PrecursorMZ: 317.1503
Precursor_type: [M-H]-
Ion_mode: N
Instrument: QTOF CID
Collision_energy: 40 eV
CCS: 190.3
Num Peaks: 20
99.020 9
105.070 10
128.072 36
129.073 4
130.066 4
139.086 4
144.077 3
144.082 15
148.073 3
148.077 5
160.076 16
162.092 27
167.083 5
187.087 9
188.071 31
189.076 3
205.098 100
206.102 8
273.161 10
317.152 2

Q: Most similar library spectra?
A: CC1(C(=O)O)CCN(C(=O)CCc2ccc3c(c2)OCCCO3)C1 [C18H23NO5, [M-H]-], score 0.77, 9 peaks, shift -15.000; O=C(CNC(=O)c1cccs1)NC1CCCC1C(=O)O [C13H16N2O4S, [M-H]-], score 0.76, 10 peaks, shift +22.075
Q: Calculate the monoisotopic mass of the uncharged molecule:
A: 318.1580
Q: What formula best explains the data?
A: C17H22N2O4
Q: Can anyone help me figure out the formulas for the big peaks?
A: 273.161 C16H21N2O2-, 205.098 C11H13N2O2-, 188.071 C11H10NO2-, 162.092 C10H12NO-, 160.076 C10H10NO-, 144.082 C10H10N-, 128.072 C6H10NO2-, 105.070 C8H9-
Q: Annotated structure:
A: Cc1cc(C)cc(C(=O)NCC(=O)N2CC(C)C(C(=O)O)C2)c1
